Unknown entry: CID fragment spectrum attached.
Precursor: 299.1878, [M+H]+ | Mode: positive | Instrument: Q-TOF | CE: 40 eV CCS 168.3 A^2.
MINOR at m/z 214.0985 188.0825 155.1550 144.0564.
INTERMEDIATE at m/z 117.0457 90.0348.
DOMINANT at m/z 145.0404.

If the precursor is [M+H]+, then M = 299.1878 - 1.0073 = 298.1805 Da.
16 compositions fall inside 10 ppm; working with C17H22N4O (+3.9 ppm; RDBE 9).
Candidate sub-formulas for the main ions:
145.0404 C8H5N2O+, loss of C9H18N2
117.0457 C7H5N2+, loss of C10H18N2O
Bond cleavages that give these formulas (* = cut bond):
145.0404 *C(=O)c1cccc2cn[nH]c12
117.0457 *c1cccc2cn[nH]c12
Record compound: 7-(4-cyclopentylpiperazine-1-carbonyl)-1H-indazole [C17H22N4O] c12cccc(C(=O)N3CCN(C4CCCC4)CC3)c1[nH]nc2
